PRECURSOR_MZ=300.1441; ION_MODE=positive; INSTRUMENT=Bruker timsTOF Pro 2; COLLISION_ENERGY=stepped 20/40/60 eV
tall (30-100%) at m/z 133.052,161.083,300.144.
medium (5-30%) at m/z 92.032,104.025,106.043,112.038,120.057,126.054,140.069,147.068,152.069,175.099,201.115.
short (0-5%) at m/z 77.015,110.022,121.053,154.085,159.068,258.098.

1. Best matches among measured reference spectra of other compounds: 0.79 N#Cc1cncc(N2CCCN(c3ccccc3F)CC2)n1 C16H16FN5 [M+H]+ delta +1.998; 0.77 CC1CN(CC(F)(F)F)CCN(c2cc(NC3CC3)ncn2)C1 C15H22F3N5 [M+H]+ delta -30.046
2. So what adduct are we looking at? [M+H]+
3. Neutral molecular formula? C13H16F3N5
4. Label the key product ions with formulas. 175.099 C9H11N4+; 161.083 C8H9N4+; 147.068 C7H7N4+; 140.069 C5H9F3N+; 133.052 C6H5N4+; 126.054 C4H7F3N+; 112.038 C3H5F3N+; 106.043 C5H4N3+
5. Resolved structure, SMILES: C(#N)c1cnc(N2CCN(CC(F)(F)F)CC(C)C2)cn1
